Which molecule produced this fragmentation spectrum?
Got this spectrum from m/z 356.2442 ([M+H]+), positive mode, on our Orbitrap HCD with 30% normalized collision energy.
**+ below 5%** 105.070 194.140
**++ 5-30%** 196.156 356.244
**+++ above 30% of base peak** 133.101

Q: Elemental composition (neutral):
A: C20H29N5O
Q: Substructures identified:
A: amide, benzene ring, piperidine
Q: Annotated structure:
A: Cc1ccc(C(C)(C)C(=O)N2CCC(c3nc(N(C)C)n[nH]3)CC2)cc1
